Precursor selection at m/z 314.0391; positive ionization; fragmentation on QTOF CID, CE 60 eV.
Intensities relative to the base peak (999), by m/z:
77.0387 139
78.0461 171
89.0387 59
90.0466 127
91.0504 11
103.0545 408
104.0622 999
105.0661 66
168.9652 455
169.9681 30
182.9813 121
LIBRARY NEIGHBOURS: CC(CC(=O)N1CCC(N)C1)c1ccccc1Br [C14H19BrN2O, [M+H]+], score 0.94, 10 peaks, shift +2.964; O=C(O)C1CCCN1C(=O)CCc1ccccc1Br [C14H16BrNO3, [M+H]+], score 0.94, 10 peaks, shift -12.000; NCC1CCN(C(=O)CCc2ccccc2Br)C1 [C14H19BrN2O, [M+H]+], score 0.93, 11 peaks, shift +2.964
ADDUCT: [M+H]+
FORMULA: C13H16BrNO3
FRAGMENTS: 182.9813 C8H8Br+, 168.9652 C7H6Br+, 104.0622 C8H8+, 103.0545 C8H7+, 90.0466 C7H6+, 89.0387 C7H5+, 78.0461 C6H6+, 77.0387 C6H5+
SMILES: COC(=O)CCNC(=O)CCc1ccccc1Br
